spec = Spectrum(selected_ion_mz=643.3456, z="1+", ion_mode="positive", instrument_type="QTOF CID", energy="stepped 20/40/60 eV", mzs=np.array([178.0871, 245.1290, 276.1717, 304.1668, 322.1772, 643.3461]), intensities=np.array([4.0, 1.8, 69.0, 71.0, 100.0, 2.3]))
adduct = [2M+H]+
formula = C16H23N3O4
groups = amide, lactam, alcohol, pyridine, piperazine
smiles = c1(CC(C)C)cc(C(=O)N2CCN(C)C(=O)C2CO)cc(O)n1
name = 4-[2-hydroxy-6-(2-methylpropyl)pyridine-4-carbonyl]-3-(hydroxymethyl)-1-methylpiperazin-2-one
